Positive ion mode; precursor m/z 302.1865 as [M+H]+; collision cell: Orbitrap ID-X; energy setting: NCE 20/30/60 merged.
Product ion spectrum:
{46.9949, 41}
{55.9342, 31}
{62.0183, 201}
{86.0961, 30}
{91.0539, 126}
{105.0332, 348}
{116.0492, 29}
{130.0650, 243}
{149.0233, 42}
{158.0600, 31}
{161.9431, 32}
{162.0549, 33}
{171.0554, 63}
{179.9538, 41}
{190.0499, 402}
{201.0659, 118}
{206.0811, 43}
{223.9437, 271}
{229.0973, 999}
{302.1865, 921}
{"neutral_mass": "301.1790", "precursor_ion": "C17H24N3O2+", "fragments": "229.0973 C13H13N2O2+; 201.0659 C11H9N2O2+; 171.0554 C10H7N2O+; 130.0650 C9H8N+; 86.0961 C5H12N+", "neutral_losses": "C4H11N (diethylamine) to 229.0973", "formula": "C17H23N3O2", "rdbe": "8", "groups": "amide; tertiary amine; benzene ring", "smiles": "CCN(CC)CCCNC(=O)c1cc(-c2ccccc2)on1", "name": "N-[3-(diethylamino)propyl]-5-phenyl-3-isoxazolecarboxamide"}
